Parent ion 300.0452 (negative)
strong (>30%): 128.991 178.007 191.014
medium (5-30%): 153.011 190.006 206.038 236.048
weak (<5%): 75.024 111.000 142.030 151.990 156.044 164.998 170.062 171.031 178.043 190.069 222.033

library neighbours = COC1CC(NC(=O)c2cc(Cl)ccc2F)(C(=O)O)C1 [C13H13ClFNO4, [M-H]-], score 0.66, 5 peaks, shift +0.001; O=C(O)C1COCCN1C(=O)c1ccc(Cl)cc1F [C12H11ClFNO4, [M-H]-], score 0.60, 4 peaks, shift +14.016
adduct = [M-H]-
formula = C13H13ClFNO4
precursor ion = C13H12ClFNO4-
fragments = 236.048 C12H11ClNO2-, 206.038 C11H9ClNO-, 190.006 C10H5ClNO-, 178.007 C9H5ClNO-, 128.991 C6H3ClF-
smiles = O=C(NC1(C(=O)O)CCOCC1)c1cc(Cl)ccc1F
name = 4-(5-chloro-2-fluorobenzamido)oxane-4-carboxylic acid
instrument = Bruker timsTOF Pro 2
collision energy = 40 eV
ccs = 167.1
